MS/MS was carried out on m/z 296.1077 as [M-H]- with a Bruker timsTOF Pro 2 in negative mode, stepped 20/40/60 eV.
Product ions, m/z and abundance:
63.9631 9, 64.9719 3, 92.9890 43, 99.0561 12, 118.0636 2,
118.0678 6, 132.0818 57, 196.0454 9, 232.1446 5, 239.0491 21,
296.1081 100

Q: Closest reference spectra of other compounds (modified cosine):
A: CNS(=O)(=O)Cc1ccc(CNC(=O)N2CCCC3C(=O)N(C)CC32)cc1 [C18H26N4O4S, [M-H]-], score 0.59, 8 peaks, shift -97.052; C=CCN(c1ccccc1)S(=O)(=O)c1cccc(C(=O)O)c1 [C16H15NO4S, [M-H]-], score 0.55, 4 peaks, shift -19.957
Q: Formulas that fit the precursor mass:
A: C13H19N3O3S (+0.9 ppm), C11H21FNO5P (+2.8 ppm), C10H20FN3O4S (-3.0 ppm), C16H15F4N (+3.1 ppm), C12H24ClNO3S (-5.3 ppm); 33 CHNOPSFCl formulas within 10 ppm
Q: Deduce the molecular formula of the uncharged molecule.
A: C13H19N3O3S
Q: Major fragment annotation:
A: 239.0491 C10H11N2O3S-, 132.0818 C9H10N-, 99.0561 C4H7N2O-, 92.9890 CH3NO2S-, 63.9631 O2S-
Q: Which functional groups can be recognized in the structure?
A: sulfonamide; urea; benzene ring
Q: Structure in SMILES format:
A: CNS(=O)(=O)Cc1ccc(CNC(=O)N2CCC2)cc1
